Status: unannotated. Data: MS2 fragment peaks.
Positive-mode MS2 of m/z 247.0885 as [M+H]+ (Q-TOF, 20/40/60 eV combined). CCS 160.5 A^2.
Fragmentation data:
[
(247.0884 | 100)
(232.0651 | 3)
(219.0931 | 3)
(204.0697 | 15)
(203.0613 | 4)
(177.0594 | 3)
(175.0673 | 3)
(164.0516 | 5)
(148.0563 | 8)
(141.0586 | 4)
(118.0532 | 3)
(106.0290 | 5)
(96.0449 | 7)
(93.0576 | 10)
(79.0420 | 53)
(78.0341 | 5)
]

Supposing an [M+H]+ ion, M works out to 247.0885 - 1.0073 = 246.0812 Da.
We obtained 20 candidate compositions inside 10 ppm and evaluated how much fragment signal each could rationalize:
C13H11FN2O2 +3.1 ppm, 100%
C8H12ClFN6 +6.6 ppm, 78%
C16H10N2O +7.8 ppm, 79%
C6H8F2N8O +9.4 ppm, 95%
Chosen: C13H11FN2O2. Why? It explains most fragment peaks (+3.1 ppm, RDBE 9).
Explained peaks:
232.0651 C12H9FN2O2+, loss of a methyl radical (CH3)
219.0931 C12H12FN2O+, loss of carbon monoxide (CO)
204.0697 C11H9FN2O+, loss of C2H3O
203.0613 C11H8FN2O+, loss of C2H4O
141.0586 C7H8FNO+, loss of C6H4NO
106.0290 C6H4NO+, loss of C7H8FNO
93.0576 C6H7N+, loss of C7H5FNO2
79.0420 C5H5N+, loss of C8H7FNO2
78.0341 C5H4N+, loss of C8H8FNO2
Fragment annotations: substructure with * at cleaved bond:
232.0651 *Oc1cc(NC(=O)c2ccncc2)ccc1F
141.0586 *Nc1ccc(F)c(OC)c1
106.0290 *C(=O)c1ccncc1
79.0420 *c1ccncc1
Result: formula C13H11FN2O2, SMILES COc1cc(NC(=O)c2ccncc2)ccc1F
